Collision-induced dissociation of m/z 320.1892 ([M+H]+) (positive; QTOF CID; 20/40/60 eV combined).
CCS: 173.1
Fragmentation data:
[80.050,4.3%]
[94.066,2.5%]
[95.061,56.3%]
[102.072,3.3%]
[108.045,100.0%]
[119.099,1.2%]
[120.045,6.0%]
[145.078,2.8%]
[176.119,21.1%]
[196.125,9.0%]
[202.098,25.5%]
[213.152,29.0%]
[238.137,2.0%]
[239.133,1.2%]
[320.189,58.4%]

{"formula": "C16H22FN5O", "smiles": "Cc1[nH]ccc1C(=O)NCC1CC(F)CN1Cc1ccnn1C"}
